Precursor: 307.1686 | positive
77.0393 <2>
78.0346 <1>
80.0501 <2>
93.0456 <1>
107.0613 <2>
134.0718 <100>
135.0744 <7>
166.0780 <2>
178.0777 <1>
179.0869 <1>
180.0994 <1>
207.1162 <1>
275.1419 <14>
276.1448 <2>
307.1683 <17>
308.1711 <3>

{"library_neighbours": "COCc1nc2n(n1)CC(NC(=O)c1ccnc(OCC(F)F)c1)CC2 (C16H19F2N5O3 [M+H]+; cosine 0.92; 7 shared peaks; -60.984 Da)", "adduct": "[M+H]+", "neutral_mass": "306.1604", "formula": "C14H19FN6O", "fragments": "275.1419 C13H16FN6+, 134.0718 C7H8N3+", "smiles": "CCc1ncnc(NC2CCc3nc(COC)nn3C2)c1F", "instrument": "Bruker timsTOF Pro 2", "collision_energy": "stepped 20/40/60 eV", "ccs": "177.0"}
